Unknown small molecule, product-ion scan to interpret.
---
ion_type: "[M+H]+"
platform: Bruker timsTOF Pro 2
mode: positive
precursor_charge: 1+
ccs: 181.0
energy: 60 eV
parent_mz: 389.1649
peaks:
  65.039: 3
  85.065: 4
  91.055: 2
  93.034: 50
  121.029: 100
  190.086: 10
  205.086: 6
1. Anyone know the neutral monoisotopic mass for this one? 388.1569
2. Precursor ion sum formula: C19H25N4O3S+
3. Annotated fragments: 190.086 C11H12NO2+; 121.029 C7H5O2+; 93.034 C6H5O+
4. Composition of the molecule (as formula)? C19H24N4O3S
5. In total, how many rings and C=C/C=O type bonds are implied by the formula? 10
6. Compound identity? 1-(3-methyl-1,2,4-thiadiazol-5-yl)-4-{3-[(oxolan-2-yl)methoxy]benzoyl}piperazine
7. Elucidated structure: Cc1nsc(N2CCN(C(=O)c3cccc(OCC4CCCO4)c3)CC2)n1
